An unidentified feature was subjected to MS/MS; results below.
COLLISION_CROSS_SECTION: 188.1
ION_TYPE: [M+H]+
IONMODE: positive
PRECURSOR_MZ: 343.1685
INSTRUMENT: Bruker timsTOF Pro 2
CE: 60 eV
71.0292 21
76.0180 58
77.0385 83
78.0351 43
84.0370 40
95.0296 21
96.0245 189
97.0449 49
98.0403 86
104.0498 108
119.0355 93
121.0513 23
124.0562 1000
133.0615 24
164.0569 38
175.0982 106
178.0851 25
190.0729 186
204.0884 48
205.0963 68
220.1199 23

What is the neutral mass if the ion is [M+H]+? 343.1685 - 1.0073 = 342.1612 Da.
Mass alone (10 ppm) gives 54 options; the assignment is C17H19FN6O, error +2.3 ppm, RDBE 11.
Fragment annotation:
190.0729 C8H8N5O+, loss of C9H12FN
175.0982 C9H11N4+, loss of C8H9FN2O
124.0562 C7H7FN+, loss of C10H13N5O
119.0355 C5H3N4+, loss of C12H17FN2O
104.0498 C7H6N+, loss of C10H14FN5O
98.0403 C5H5FN+, loss of C12H15N5O
96.0245 C5H3FN+, loss of C12H17N5O
Bond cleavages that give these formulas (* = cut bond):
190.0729 *c1cc(C(=O)NC(*)C)nc2ncnn12
175.0982 *c1cc(C(C)(C)C)n2ncnc2n1
124.0562 *C(C)c1ncccc1F
119.0355 *c1cc(*)n2ncnc2n1
The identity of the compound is CC(NC(=O)c1cc(C(C)(C)C)n2ncnc2n1)c1ncccc1F, formula C17H19FN6O.
